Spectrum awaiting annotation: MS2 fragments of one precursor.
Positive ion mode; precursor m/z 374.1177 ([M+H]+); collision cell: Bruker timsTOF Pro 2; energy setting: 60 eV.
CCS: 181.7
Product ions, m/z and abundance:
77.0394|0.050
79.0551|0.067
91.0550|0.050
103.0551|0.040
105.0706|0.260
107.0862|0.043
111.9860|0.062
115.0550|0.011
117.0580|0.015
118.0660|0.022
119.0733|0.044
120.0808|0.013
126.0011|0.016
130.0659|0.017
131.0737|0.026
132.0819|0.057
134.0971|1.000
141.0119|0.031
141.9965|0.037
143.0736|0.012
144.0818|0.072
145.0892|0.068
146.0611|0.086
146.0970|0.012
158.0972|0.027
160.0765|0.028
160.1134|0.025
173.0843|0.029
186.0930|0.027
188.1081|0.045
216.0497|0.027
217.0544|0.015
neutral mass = 373.1096
precursor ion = C18H20N3O4S+
fragments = 146.0611 C9H8NO+; 145.0892 C10H11N+; 144.0818 C10H10N+; 134.0971 C9H12N+; 105.0706 C8H9+
diagnostic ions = 77.0394 = phenyl
formula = C18H19N3O4S
rdbe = 11
groups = carboxylic acid, amide, lactam, benzene ring, thiazole
smiles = Cc1cccc(N2CC(C(=O)NCc3nc(C(=O)O)cs3)CC2=O)c1C
